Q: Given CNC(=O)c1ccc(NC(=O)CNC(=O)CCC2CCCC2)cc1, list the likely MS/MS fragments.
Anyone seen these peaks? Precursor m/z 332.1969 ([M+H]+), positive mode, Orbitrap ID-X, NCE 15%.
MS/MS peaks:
major, 30-100%	151.0865 [C8H11N2O+], 208.1081 [C10H14N3O2+]
moderate, 5-30%	154.1225 [C9H16NO+], 182.1176 [C10H16NO2+]
minor, 0-5%	120.0445 [C7H6NO+], 301.1546 [C17H21N2O3+]
